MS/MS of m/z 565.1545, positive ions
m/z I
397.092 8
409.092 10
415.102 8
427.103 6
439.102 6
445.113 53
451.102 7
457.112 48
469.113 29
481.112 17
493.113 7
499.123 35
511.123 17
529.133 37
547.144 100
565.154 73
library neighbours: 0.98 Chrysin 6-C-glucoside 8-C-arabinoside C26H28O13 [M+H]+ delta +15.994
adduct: [M+H]+
formula: C26H28O14
precursor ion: C26H29O14+
fragments: 547.144 C26H27O13+; 529.133 C26H25O12+; 499.123 C25H23O11+; 457.112 C23H21O10+; 445.113 C22H21O10+
class: Flavonoids / Flavonoid glycosides
np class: Shikimates and Phenylpropanoids > Flavonoids > Flavones
groups: phenol; alcohol; benzene ring
name: Vicenin 3
smiles: O=c1cc(-c2ccc(O)cc2)oc2c(C3OCC(O)C(O)C3O)c(O)c(C3OC(CO)C(O)C(O)C3O)c(O)c12
reported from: Passiflora incarnata, Vitex polygama, Vitex lucens and 40 more
instrument: Orbitrap ID-X
collision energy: NCE 15%
